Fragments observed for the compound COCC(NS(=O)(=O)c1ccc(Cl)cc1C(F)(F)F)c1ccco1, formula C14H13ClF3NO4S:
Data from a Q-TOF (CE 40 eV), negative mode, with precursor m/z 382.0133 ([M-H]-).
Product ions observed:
abundant [30-100%]	178.9882 [C7H3ClF3-]
less abundant [5-30%]	242.9509 [C7H3ClF3O2S-] / 217.9997 / 157.9919 [C5H4NO3S-]
low abundance [0-5%]	64.9711 [HO2S-] / 235.0014 / 194.9821
